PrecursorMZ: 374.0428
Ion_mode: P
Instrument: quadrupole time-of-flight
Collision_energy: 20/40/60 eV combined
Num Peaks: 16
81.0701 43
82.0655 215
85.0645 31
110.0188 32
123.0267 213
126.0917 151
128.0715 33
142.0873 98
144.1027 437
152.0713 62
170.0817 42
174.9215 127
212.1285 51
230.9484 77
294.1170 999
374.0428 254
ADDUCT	[M+H]+
PRECURSOR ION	C15H21BrNO3S+
FRAGMENTS	294.1170 C15H20NO3S+, 230.9484 C8H8BrOS+, 174.9215 C5H4BrS+, 144.1027 C7H14NO2+, 142.0873 C7H12NO2+, 126.0917 C7H12NO+, 123.0267 C7H7S+, 82.0655 C5H8N+
FORMULA	C15H20BrNO3S
RDBE	6
GROUPS	carboxylic acid; amide; piperidine; thiophene; aryl bromide
SMILES	O=C(O)CC1CCN(C(=O)CCCc2ccc(Br)s2)CC1
